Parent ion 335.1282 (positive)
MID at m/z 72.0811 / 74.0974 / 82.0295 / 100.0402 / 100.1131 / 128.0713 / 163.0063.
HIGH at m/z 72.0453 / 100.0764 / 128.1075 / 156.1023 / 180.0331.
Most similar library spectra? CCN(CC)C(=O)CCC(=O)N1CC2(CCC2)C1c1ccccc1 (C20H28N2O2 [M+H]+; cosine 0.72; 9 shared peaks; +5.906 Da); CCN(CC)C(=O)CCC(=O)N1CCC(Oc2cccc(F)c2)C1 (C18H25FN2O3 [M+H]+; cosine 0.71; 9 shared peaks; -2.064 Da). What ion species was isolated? [M+H]+. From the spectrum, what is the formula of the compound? C16H19ClN4O2. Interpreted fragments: 180.0331 C8H7ClN3+, 156.1023 C8H14NO2+, 128.1075 C7H14NO+, 100.0764 C5H10NO+, 72.0453 C3H6NO+. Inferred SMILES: CCN(CC)C(=O)CCC(=O)Nc1ccc2cc(Cl)cnc2n1. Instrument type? Bruker timsTOF Pro 2. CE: 60 eV.
